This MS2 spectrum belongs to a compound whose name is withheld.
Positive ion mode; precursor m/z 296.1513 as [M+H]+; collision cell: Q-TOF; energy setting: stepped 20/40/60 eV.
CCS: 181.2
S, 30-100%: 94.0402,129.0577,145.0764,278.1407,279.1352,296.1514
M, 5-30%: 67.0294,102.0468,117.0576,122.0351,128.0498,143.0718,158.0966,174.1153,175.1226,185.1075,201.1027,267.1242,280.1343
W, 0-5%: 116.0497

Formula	C16H17N5O
Smiles	CCCn1ccc2cc(NC(=O)c3nccnc3N)ccc21
